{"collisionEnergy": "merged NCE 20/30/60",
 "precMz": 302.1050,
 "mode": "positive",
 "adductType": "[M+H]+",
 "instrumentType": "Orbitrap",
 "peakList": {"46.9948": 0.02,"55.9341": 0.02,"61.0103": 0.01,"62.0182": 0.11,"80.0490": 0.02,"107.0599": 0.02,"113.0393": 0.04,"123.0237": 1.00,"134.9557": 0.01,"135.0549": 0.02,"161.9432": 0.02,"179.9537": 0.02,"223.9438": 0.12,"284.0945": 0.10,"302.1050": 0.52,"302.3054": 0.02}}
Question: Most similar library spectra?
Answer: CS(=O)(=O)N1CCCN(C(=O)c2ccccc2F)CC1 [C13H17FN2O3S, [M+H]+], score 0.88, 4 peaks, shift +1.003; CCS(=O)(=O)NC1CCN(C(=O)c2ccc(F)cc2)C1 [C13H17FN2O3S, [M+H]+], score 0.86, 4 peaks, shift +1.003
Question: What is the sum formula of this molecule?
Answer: C14H12FN5O2
Question: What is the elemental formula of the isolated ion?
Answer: C14H13FN5O2+
Question: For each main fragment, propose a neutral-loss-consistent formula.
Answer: 284.0945 C14H11FN5O+; 123.0237 C7H4FO+
Question: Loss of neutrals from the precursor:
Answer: H2O (water) to 284.0945
Question: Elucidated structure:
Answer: Cc1nc2nc(NC(=O)c3ccccc3F)[nH]n2c(=O)c1C
